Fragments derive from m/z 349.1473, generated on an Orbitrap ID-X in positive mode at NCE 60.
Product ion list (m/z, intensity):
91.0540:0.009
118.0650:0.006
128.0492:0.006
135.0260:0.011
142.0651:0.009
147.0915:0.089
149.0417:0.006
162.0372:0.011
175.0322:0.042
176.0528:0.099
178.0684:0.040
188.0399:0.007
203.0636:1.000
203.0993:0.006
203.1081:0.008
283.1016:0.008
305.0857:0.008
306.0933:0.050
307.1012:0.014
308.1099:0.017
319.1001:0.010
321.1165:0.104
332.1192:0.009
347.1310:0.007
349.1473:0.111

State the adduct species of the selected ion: [M+H]+
Neutral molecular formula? C20H20N4S
Please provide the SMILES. Cc1nc(-n2cnc3cc(C)c(C)cc32)c2c3c(sc2n1)CCCC3
